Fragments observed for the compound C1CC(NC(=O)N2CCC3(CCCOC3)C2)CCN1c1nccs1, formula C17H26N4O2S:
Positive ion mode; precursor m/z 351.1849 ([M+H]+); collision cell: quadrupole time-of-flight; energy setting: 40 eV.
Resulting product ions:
# m/z I assignment
210.070 100 C9H12N3OS+
142.123 33 C8H16NO+
113.017 30 C4H5N2S+
167.064 25 C8H11N2S+
138.092 18 C8H12NO+
168.103 13 C9H14NO2+
114.056 9
139.033 8 C6H7N2S+
150.092 5 C9H12NO+
107.086 4 C8H11+
79.055 3 C6H7+
95.086 3 C7H11+
